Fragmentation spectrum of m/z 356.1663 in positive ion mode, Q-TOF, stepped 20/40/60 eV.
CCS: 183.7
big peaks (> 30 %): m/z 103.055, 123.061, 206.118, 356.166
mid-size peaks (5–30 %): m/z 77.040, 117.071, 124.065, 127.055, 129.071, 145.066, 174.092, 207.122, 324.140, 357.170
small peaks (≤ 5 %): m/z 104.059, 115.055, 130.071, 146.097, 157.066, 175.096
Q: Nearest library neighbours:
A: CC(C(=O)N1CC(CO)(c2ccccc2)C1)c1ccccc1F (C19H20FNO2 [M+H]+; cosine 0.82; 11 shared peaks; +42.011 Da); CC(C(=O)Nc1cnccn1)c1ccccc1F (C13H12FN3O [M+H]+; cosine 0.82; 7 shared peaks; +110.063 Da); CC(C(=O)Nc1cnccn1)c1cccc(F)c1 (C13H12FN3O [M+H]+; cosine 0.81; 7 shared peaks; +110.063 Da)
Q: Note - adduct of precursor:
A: [M+H]+
Q: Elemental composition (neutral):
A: C21H22FNO3
Q: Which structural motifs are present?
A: ester; amide; methoxy; benzene ring; pyrrolidine; aryl fluoride
Q: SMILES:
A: COC(=O)C1CN(C(=O)C(C)c2cccc(F)c2)CC1c1ccccc1
